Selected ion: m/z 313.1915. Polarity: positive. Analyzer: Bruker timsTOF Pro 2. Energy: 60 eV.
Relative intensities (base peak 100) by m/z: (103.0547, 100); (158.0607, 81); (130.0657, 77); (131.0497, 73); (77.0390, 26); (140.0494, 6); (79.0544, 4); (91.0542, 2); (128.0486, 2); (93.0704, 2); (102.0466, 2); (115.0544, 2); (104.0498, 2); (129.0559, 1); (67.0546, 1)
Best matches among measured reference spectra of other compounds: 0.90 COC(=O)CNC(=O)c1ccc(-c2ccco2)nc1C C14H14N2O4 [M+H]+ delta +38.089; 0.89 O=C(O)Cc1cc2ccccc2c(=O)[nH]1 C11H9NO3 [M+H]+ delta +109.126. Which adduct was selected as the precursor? [M+H]+. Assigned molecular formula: C19H24N2O2. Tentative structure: O=c1[nH]cc(CNCC2(C3(O)CCC3)CCC2)c2ccccc12.
